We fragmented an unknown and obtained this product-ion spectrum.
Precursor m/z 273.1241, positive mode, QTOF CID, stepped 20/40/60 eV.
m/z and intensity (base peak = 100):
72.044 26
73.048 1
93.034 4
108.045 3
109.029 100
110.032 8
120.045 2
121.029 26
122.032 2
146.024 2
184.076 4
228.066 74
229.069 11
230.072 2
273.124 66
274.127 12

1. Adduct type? [M+H]+
2. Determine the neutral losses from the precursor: C2H7N (dimethylamine or ethylamine) to 228.066
3. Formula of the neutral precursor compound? C15H16N2O3
4. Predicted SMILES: Cc1ccc(C(=O)Nc2ccc(C(=O)N(C)C)cc2)o1
